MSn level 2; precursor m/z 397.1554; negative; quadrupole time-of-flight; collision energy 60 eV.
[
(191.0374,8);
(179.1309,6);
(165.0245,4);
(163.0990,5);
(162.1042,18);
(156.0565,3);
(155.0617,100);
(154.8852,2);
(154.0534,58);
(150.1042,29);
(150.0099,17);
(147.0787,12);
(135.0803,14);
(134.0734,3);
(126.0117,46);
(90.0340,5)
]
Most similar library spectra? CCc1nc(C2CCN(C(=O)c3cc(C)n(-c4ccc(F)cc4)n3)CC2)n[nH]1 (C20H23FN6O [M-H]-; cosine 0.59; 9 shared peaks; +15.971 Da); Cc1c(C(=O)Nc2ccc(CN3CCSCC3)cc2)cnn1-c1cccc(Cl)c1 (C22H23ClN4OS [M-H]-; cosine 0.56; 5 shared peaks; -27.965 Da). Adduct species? [M-H]-. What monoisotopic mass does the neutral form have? 398.1622. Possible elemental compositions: C18H32Cl2O5 (0.0 ppm), C20H23ClN6O (+1.2 ppm), C22H29ClF2S (-5.0 ppm), C11H26ClF3N6O4 (-7.4 ppm), C22H26N2O3S (-9.4 ppm); 121 CHNOPSFCl formulas within 10 ppm. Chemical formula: C20H23ClN6O. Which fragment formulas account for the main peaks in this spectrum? 191.0374 C10H8ClN2-, 179.1309 C9H15N4-, 163.0990 C8H11N4-, 162.1042 C9H12N3-, 155.0617 C10H7N2-, 154.0534 C10H6N2-, 150.1042 C8H12N3-, 90.0340 C6H4N-. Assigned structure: C1CC(c2n[nH]c(CC)n2)CCN1C(=O)c1cc(C)n(-c2ccccc2Cl)n1.
